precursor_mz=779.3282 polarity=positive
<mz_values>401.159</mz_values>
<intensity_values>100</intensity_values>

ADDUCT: [2M+Na]+
FORMULA: C21H22N4O3
FRAGMENTS: 401.159 C21H22N4NaO3+
INSTRUMENT: Bruker timsTOF Pro 2
COLLISION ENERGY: 20/40/60 eV combined
CCS: 281.1
